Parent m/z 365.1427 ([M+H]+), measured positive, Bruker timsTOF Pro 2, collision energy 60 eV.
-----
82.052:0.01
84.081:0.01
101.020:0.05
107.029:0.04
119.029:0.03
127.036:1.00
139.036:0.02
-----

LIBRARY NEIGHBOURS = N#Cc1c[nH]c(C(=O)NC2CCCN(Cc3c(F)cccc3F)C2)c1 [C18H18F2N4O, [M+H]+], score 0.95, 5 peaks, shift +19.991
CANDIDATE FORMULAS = C17H18F2N4O3 (+2.0 ppm), C9H25FN6O4S2 (-2.3 ppm), C14H23Cl2FN6 (+2.5 ppm), C11H19F2N8O2P (+4.8 ppm); 99 CHNOPSFCl formulas within 10 ppm
FORMULA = C17H18F2N4O3
FRAGMENTS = 127.036 C7H5F2+, 107.029 C7H4F+
GROUPS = carboxylic acid, amide, benzene ring, piperidine, aryl fluoride
SMILES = N1(C(=O)c2nnn(Cc3ccc(F)cc3F)c2C)CCCC(C(=O)O)C1
